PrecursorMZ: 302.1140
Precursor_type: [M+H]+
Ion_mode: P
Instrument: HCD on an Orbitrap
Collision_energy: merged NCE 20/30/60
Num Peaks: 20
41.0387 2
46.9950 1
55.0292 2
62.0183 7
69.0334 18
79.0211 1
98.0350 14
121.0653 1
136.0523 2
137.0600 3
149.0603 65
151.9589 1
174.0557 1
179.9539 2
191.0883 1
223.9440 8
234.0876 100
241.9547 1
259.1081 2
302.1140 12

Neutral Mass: 301.1063
Formula: C15H15N3O4
Smiles: c1(NC(=O)C2CC2)nnc(Cc2ccc3c(c2)OCCO3)o1
